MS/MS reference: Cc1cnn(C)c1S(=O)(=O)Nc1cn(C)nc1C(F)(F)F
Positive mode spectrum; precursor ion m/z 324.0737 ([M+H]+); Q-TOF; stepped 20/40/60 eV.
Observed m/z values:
95.0610;2%
96.0687;2%
97.0765;25% = C5H9N2+
136.0875;3%
144.0363;3% = C5H4F2N3+
164.0436;35% = C5H5F3N3+
220.1004;4%
240.1060;5%
260.1121;9%
304.0680;4% = C10H12F2N5O2S+
324.0742;100% = C10H13F3N5O2S+
Ion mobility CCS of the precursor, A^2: 160.1
